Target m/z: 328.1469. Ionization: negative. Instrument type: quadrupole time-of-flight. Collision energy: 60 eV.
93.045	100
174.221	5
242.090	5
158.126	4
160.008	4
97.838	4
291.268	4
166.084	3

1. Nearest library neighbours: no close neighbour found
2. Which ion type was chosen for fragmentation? [M-H]-
3. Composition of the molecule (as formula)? C18H20FN3O2
4. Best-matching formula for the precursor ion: C18H19FN3O2-
5. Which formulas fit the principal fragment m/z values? 93.045 C5H5N2-
6. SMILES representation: CC(C)(C(=O)NCCC(=O)Nc1ccncc1)c1ccc(F)cc1
